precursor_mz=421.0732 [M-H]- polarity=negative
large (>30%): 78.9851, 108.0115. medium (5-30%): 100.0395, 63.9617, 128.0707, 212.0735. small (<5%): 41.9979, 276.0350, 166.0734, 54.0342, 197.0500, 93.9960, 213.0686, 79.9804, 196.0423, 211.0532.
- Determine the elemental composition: C15H22N2O8S2
- Which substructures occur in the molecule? carboxylic acid, aniline nitrogen, sulfonamide, benzene ring
- Structure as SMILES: Cc1ccc(S(=O)(=O)NC(CCC(=O)O)C(=O)O)c(C)c1N(C)S(C)(=O)=O
- Instrument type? Orbitrap ID-X
- Energy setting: NCE 60
